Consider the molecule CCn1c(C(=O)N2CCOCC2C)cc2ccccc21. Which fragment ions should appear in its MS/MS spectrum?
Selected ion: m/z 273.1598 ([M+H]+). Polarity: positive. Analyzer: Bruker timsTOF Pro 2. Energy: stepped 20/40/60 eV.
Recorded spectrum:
```text
128.071; 100 C6H10NO2+
172.076; 100 C11H10NO+
154.065; 40 C11H8N+
70.030; 39 C3H4NO+
72.045; 33 C3H6NO+
144.081; 24 C10H10N+
273.161; 15 C16H21N2O2+
115.055; 11 C9H7+
143.073; 10 C10H9N+
91.055; 10
117.070; 6
127.054; 5 C10H7+
89.039; 5
100.076; 4 C5H10NO+
118.067; 2 C8H8N+
```
